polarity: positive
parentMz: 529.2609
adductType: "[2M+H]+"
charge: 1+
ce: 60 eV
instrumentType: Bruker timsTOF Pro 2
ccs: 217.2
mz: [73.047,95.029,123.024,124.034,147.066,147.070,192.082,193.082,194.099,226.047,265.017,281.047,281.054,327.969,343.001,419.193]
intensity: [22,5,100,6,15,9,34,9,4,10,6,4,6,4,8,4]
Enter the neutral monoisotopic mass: 264.1274
Candidate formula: C14H17FN2O2
Determine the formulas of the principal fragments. 192.082 C11H11FNO+, 123.024 C7H4FO+, 95.029 C6H4F+
Identify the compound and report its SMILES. CN(C)C(=O)C1CCCN1C(=O)c1cccc(F)c1
